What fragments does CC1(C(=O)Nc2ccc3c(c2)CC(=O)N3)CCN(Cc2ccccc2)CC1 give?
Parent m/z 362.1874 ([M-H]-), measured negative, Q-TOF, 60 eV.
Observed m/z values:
119.062 233 C7H7N2-
119.069 32
130.030 153 C8H4NO-
145.041 73 C8H5N2O-
146.048 401 C8H6N2O-
147.056 716 C8H7N2O-
159.056 41 C9H7N2O-
173.036 999 C9H5N2O2-
174.077 29
213.068 66 C12H9N2O2-
215.083 201 C12H11N2O2-
270.124 88 C15H16N3O2-
346.155 41 C21H20N3O2-
362.187 64 C22H24N3O2-
CCS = 201.8
